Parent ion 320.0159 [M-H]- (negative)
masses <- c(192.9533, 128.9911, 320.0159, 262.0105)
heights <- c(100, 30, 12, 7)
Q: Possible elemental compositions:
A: C12H13ClFNO4S (-1.9 ppm), C11H10F3N3OS2 (+4.5 ppm), C11H12ClNO8 (-6.1 ppm), C9H12F4NO3PS (+6.3 ppm), C12H11F3NO2PS (+9.8 ppm); 86 CHNOPSFCl formulas within 10 ppm
Q: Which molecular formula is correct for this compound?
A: C12H13ClFNO4S
Q: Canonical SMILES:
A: O=C(O)CN(CC1CC1)S(=O)(=O)c1ccc(F)c(Cl)c1
Q: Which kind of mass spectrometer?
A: Bruker timsTOF Pro 2
Q: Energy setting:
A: stepped 20/40/60 eV
Q: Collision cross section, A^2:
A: 166.8
